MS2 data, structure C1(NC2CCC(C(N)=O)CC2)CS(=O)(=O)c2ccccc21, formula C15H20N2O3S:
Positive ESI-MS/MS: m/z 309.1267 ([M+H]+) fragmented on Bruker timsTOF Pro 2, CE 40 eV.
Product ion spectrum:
peaks <- data.frame(mz = c(77.0387, 79.0540, 81.0703, 83.0857, 84.0810, 95.0610, 103.0551, 108.0817, 109.0654, 126.0921, 167.0166),
  intensity = c(4, 4, 41, 68, 4, 14, 20, 25, 14, 100, 12),
  ion = c("C6H5+", "C6H7+", "C6H9+", "C6H11+", "C5H10N+", "C5H7N2+", "C8H7+", "C7H10N+", "C7H9O+", "C7H12NO+", "C8H7O2S+"))
CCS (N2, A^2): 172.4
